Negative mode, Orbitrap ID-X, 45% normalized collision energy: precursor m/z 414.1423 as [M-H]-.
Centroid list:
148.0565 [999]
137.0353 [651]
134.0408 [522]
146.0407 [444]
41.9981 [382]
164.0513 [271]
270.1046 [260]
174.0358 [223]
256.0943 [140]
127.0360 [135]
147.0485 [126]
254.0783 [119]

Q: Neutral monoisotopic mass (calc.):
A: 415.1508
Q: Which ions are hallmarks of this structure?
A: 41.9981 = cyanate
Q: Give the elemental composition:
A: C22H20F3N3O2
Q: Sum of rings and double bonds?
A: 13
Q: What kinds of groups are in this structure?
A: amide, lactam, benzene ring, indole, aryl fluoride
Q: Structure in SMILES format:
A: O=C(Cc1c[nH]c2ccc(F)cc12)NC1CCCN(Cc2ccc(F)cc2F)C1=O
